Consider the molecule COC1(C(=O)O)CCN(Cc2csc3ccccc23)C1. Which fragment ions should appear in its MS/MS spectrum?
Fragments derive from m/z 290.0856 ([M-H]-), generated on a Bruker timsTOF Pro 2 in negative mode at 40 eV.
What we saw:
{"mass": [133.0121, 142.0665, 147.0281, 174.0387],
 "intensity": [100, 4, 7, 10]}
CCS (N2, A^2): 172.3
